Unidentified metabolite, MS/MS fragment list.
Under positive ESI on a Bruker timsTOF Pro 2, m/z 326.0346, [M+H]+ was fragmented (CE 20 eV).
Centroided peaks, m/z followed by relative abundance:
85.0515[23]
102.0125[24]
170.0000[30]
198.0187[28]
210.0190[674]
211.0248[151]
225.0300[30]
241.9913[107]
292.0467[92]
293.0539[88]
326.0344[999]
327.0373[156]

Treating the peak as [M+H]+ leaves a neutral of 326.0346 - 1.0073 = 325.0273 Da.
Of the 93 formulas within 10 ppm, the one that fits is C12H9F2N5S2 (+1.8 ppm, RDBE 10).
Here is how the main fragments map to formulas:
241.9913 C10H6F2NS2+, loss of C2H4N4
210.0190 C10H6F2NS+, loss of C2H4N4S
Fragment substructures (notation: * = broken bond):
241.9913 *SCc1nc(-c2c(F)cccc2F)cs1
210.0190 *Cc1nc(-c2c(F)cccc2F)cs1
All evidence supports C12H9F2N5S2 with the connectivity n1nc(N)[nH]c1SCc1nc(-c2c(F)cccc2F)cs1.
